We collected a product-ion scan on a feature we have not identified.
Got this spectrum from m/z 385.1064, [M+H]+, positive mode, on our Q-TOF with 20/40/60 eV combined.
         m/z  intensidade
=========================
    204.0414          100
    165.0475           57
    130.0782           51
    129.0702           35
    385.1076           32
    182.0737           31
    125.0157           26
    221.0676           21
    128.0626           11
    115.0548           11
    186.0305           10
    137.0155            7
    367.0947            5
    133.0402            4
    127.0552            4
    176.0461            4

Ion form [M+H]+; neutral M computed as 385.1064 - 1.0073 = 384.0991.
With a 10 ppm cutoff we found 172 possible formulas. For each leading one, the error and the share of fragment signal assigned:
C19H17ClN4O3 +0.5 ppm, 98%
C17H19ClF2N4S +1.1 ppm, 93%
C13H20F3N4O2PS -1.4 ppm, 96%
C14H20ClF3N4OS -1.9 ppm, 94%
Fragment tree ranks C19H17ClN4O3 first (+0.5 ppm, RDBE 13).
Observed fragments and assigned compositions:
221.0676 C9H9N4O3+, loss of C10H9Cl
182.0737 C10H13ClN+, loss of C9H5N3O3
165.0475 C10H10Cl+, loss of C9H8N4O3
130.0782 C10H10+, loss of C9H8ClN4O3
129.0702 C10H9+, loss of C9H9ClN4O3
128.0626 C10H8+, loss of C9H10ClN4O3
125.0157 C7H6Cl+, loss of C12H12N4O3; chlorobenzyl
Putative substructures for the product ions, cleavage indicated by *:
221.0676 *NC(=O)c1cc(C)c2c(=O)[nH]c(O)nc2n1
182.0737 *NCC1(c2ccccc2Cl)CC1
165.0475 *CC1(c2ccccc2Cl)CC1
130.0782 *CC1(c2ccccc2*)CC1
Candidate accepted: Cc1cc(C(=O)NCC2(c3ccccc3Cl)CC2)nc2nc(O)[nH]c(=O)c12, C19H17ClN4O3.
